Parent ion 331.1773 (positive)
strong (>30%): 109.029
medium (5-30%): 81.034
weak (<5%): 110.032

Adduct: [M+H]+
Formula: C17H22N4O3
Smiles: COCc1n[nH]c(C2CN(C(=O)c3coc(C)c3)CC2C2CC2)n1
Name: 5-[(3R,4R)-4-cyclopropyl-1-(5-methylfuran-3-carbonyl)pyrrolidin-3-yl]-3-(methoxymethyl)-1H-1,2,4-triazole
Instrument: Bruker timsTOF Pro 2
Collision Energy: 60 eV
Ccs: 180.2
